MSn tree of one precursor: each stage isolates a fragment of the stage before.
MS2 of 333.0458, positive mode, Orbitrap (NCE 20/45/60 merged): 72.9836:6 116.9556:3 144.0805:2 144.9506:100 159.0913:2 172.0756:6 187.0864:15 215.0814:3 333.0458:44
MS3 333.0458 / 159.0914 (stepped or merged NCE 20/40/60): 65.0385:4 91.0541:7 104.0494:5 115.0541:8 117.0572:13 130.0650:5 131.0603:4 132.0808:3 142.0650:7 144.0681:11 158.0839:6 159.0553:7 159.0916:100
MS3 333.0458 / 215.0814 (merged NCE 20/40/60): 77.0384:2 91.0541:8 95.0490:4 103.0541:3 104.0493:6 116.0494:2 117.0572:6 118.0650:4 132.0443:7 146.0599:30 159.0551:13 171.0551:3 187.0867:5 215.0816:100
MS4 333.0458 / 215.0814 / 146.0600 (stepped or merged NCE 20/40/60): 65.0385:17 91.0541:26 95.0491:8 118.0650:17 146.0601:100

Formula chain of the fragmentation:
C16H14ClN2O2S+, minus C6H3ClO2S gives C10H11N2+
C16H14ClN2O2S+, minus C4H3ClS gives C12H11N2O2+
Question: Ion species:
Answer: [M+H]+
Question: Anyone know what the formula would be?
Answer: C16H13ClN2O2S
Question: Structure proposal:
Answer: Cc1coc(-c2cc(NC(=O)c3ccc(Cl)s3)ccc2C)n1
